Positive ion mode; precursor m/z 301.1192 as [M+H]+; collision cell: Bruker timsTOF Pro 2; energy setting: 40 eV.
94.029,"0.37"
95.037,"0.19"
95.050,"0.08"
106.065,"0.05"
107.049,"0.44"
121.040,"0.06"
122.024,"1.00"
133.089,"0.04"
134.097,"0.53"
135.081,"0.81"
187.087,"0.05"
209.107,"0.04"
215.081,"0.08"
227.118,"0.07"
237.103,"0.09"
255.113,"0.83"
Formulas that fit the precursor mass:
C16H16N2O4 (+3.1 ppm), C14H13FN6O (-5.2 ppm), C11H22F2N2OS2 (-7.5 ppm), C9H13FN8O3 (+8.2 ppm), C13H26ClFS2 (-9.7 ppm); 43 CHNOPSFCl formulas within 10 ppm
Give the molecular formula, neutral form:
C16H16N2O4
Give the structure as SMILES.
CC(C)(C(=O)O)c1ccc(NC(=O)c2cc[nH]c(=O)c2)cc1
